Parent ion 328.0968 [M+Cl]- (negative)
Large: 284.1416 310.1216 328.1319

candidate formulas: C16H23NS2 (+0.7 ppm), C16H15N5O (-0.9 ppm), C8H19N7O3S (+1.3 ppm), C13H24FNOS2 (-3.2 ppm), C11H15F4N5 (+3.5 ppm); 12 CHNOPSFCl formulas within 5 ppm
formula: C16H15N5O
instrument: Orbitrap ID-X
collision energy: 20% (normalized)
